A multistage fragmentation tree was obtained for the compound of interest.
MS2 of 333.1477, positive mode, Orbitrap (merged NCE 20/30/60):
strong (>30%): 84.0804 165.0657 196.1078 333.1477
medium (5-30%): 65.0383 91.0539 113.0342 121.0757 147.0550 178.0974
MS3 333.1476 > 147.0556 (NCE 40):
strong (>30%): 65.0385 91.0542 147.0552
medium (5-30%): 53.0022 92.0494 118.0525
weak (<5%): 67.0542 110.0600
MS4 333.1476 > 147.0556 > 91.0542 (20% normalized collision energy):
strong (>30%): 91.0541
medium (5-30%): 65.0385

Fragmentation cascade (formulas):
C17H22ClN4O+ -(C9H15ClN2)-> C8H7N2O+ -(CN2O)-> C7H7+
Name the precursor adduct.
[M+H]+
Determine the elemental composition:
C17H21ClN4O
Deduced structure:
CN1CCCC1c1cc(C(=O)NCCc2ccc(Cl)cc2)n[nH]1
